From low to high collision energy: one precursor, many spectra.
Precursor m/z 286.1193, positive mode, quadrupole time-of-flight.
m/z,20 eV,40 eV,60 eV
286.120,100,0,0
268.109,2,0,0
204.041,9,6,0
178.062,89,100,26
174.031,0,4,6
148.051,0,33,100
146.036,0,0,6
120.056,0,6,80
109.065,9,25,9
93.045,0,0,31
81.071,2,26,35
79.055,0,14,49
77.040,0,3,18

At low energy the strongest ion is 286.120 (C15H16N3O3+), but at high energy 148.051 (C7H6N3O+) outgrows it.
Identify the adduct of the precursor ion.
[M+H-CH3OH]+
Suggest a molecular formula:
C16H19N3O4
Structure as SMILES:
COCCn1cc(NC(=O)CCc2ccccc2C(=O)O)cn1
Assigned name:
2-(2-{[1-(2-methoxyethyl)-1H-pyrazol-4-yl]carbamoyl}ethyl)benzoic acid
